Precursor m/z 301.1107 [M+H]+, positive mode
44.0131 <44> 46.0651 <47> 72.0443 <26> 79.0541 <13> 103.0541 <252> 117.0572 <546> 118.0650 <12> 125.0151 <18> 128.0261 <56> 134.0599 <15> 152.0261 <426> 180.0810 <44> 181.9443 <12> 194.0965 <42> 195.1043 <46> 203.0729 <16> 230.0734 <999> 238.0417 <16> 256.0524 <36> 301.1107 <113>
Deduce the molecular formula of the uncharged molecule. C17H17ClN2O. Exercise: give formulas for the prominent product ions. 230.0734 C14H13ClN+, 195.1043 C14H13N+, 180.0810 C13H10N+, 152.0261 C8H7ClN+, 128.0261 C6H7ClN+, 117.0572 C8H7N+, 103.0541 C8H7+, 46.0651 C2H8N+. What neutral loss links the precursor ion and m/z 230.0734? C3H5NO. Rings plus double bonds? 10. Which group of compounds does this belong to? Benzoxazines. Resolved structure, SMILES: CCN=C1Nc2ccc(Cl)cc2C(C)(c2ccccc2)O1. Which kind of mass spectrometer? Orbitrap ID-X. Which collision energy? merged NCE 20/30/60.
